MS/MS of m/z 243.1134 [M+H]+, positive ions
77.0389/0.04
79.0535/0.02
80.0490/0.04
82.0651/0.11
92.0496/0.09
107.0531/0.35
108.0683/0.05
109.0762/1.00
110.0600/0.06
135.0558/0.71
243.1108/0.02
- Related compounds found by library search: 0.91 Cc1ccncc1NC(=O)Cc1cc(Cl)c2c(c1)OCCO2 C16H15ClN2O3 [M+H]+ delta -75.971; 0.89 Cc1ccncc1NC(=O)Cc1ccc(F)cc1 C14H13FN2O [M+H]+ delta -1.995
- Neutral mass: 242.1055
- Which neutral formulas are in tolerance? C9H17F3N2S (-1.4 ppm), C8H20Cl2N4 (-1.6 ppm), C14H14N2O2 (+2.5 ppm), C6H18N4O4S (+5.2 ppm); 17 CHNOPSFCl formulas within 10 ppm
- Which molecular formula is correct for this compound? C14H14N2O2
- What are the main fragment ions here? 135.0558 C7H7N2O+; 109.0762 C6H9N2+; 108.0683 C6H8N2+; 92.0496 C6H6N+; 77.0389 C6H5+
- Note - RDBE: 9
- Give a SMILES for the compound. c1(C)ccncc1NC(=O)Cc1cccc(O)c1
- Instrument: Bruker timsTOF Pro 2
- Energy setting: 40 eV
- CCS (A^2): 156.5
